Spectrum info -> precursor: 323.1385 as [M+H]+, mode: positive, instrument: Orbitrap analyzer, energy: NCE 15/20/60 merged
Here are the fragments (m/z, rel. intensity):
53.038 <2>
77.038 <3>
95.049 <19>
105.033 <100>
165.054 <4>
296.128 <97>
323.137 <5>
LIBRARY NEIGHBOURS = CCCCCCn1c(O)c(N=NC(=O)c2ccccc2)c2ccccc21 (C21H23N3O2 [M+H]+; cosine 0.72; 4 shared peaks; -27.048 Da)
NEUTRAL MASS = 322.1317
CANDIDATE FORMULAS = C15H22F3O2P (+0.8 ppm), C11H19F5N2O3 (-1.1 ppm), C19H18N2O3 (-1.6 ppm), C12H15FN8O2 (+3.2 ppm), C13H24Cl2N4O (-4.6 ppm); 24 CHNOPSFCl formulas within 5 ppm
FORMULA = C19H18N2O3
FRAGMENTS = 296.128 C18H18NO3+, 105.033 C7H5O+, 95.049 C6H7O+
DIAGNOSTIC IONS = 105.033 = benzoyl, 77.038 = phenyl
GROUPS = amide, methoxy, nitrile, benzene ring
SMILES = COc1cc2c(cc1OC)C(C#N)N(C(=O)c1ccccc1)CC2
